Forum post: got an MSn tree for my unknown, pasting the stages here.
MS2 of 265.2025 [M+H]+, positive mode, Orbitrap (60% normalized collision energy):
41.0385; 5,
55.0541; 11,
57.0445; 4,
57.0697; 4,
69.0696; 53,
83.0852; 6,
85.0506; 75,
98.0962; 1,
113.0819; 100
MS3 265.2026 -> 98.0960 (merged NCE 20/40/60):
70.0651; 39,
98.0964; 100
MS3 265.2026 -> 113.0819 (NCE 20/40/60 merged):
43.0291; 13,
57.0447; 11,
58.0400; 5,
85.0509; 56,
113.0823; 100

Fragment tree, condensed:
C14H25N4O+ -(C8H13N3O)-> C6H12N+
C14H25N4O+ -(C10H16O)-> C4H9N4+
FORMULA: C14H24N4O
SMILES: CCn1cnnc1NC(=O)CC1CCCCC1(C)C
